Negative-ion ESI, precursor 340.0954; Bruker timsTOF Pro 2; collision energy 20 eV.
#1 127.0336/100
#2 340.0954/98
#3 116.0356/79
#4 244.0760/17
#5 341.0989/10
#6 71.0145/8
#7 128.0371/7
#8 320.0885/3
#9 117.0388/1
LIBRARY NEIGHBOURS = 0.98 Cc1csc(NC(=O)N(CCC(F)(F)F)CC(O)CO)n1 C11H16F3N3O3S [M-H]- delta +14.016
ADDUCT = [M-H]-
CANDIDATE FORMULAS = C11H21Cl2N5O3 (+1.6 ppm), C12H18F3N3O3S (+1.7 ppm), C16H16N5O2P (-4.4 ppm), C12H16ClN7O3 (+6.9 ppm), C9H20Cl2F3N5O (+8.7 ppm); 76 CHNOPSFCl formulas within 10 ppm
FORMULA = C12H18F3N3O3S
FRAGMENTS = 320.0885 C12H16F2N3O3S-; 244.0760 C9H14N3O3S-; 127.0336 C5H7N2S-; 116.0356 C4H6NO3-; 71.0145 C3H3O2-
NEUTRAL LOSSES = FH (hydrogen fluoride) to 320.0885
GROUPS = alcohol, urea, thiazole, trifluoromethyl
SMILES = Cc1nc(NC(=O)N(CCC(F)(F)F)CC(O)CO)sc1C
